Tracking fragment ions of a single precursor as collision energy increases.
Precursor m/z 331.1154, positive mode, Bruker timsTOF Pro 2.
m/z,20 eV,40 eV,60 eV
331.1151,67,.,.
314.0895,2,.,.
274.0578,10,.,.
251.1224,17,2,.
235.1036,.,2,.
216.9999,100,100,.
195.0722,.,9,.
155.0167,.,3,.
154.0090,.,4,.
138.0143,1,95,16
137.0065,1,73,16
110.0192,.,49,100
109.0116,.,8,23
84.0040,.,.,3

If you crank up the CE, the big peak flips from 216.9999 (C8H9O3S2+) to 110.0192 (C6H6S+).
Question: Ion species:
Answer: [M+H]+
Question: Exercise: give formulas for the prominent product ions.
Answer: 251.1224 C13H19N2OS+; 216.9999 C8H9O3S2+; 138.0143 C7H6OS+; 137.0065 C7H5OS+; 110.0192 C6H6S+; 109.0116 C6H5S+
Question: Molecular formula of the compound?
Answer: C14H22N2O3S2
Question: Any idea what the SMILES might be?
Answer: Cc1sc(C(=O)N2CC(C)NC(C)C2)cc1CS(C)(=O)=O
